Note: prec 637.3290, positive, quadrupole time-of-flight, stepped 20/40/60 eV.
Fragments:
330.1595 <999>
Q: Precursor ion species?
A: [2M+Na]+
Q: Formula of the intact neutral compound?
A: C16H22FN3O2
